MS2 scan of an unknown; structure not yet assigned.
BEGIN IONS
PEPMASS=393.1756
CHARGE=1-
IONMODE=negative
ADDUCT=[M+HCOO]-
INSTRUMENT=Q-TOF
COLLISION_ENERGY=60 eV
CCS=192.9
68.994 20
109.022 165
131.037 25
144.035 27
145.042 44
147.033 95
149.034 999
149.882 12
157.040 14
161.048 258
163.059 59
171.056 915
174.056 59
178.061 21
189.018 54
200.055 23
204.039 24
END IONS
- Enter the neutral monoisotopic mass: 348.1773
- m/z 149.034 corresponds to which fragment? C5H4F3N2-
- Neutral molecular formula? C15H23F3N4O2
- What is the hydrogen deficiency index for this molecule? 5
- Compound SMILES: Cn1cc(CNC(=O)NC2CC(C)(C)OC2(C)C)c(C(F)(F)F)n1
- Proper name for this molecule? 3-{[1-methyl-3-(trifluoromethyl)-1H-pyrazol-4-yl]methyl}-1-(2,2,5,5-tetramethyloxolan-3-yl)urea
